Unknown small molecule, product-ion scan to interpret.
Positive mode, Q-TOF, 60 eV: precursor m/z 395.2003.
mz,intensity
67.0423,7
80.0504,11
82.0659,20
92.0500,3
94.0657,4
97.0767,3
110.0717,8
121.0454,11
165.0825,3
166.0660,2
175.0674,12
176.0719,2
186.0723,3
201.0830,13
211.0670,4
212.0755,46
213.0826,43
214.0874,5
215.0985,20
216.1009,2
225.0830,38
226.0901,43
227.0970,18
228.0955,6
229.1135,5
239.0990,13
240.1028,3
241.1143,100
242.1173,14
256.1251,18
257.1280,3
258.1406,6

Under [M+H]+, neutral M equals 395.2003 - 1.0073 = 394.1930 Da.
Taking C21H23FN6O from the 87 candidates at 10 ppm (+3.3 ppm error, RDBE 13).
Explaining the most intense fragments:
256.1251 C15H15FN3+, loss of C6H9N3O
241.1143 C15H14FN2+, loss of C6H10N4O
226.0901 C14H11FN2+, loss of C7H13N4O
225.0830 C14H10FN2+, loss of C7H14N4O
215.0985 C13H12FN2+, loss of C8H12N4O
213.0826 C13H10FN2+, loss of C8H14N4O
212.0755 C13H9FN2+, loss of C8H15N4O
201.0830 C12H10FN2+, loss of C9H14N4O
82.0659 C5H8N+, loss of C16H16FN5O
We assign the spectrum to 1-{4-[4-(4-fluorophenyl)pyrimidin-2-yl]piperidin-1-yl}-4-(1H-1,2,3-triazol-4-yl)butan-1-one, formula C21H23FN6O, SMILES O=C(CCCc1c[nH]nn1)N1CCC(c2nccc(-c3ccc(F)cc3)n2)CC1.
